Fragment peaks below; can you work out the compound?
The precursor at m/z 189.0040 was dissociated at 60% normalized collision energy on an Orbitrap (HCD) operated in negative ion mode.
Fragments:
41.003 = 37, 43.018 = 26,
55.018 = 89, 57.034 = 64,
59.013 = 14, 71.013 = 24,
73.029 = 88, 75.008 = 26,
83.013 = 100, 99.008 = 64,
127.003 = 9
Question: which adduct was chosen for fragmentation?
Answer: [M-H]-
Question: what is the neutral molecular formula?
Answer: C6H6O7
Question: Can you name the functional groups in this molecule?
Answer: carboxylic acid; lactone; alcohol
Question: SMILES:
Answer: O=C1CC(O)(C(=O)O)C(C(=O)O)O1
Question: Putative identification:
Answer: Garcinia lactone
Question: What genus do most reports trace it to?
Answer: Garcinia
